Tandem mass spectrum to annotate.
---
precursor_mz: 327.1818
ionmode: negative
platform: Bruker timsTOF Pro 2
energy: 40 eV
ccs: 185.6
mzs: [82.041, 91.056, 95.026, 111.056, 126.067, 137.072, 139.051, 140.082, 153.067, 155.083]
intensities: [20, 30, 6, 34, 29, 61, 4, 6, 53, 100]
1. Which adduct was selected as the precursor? [M-H]-
2. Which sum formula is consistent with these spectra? C18H24N4O2
3. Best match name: N-(1-cyclopropyl-2-phenylethyl)-2-[4-(2-hydroxypropyl)-1H-1,2,3-triazol-1-yl]acetamide
4. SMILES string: CC(O)Cc1cn(CC(=O)NC(Cc2ccccc2)C2CC2)nn1
